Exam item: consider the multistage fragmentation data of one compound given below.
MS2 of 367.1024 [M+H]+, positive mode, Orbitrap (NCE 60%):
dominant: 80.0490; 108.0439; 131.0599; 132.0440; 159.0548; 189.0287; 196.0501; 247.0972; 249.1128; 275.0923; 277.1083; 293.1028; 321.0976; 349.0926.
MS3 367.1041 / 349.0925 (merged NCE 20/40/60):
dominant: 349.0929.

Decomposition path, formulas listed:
C18H15N4O5+, minus H2O gives C18H13N4O4+
{"formula": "C18H14N4O5", "smiles": "c1(C(=O)O)cc(Nc2ccnc(Nc3ccc(C(=O)O)cc3)n2)ccc1O"}
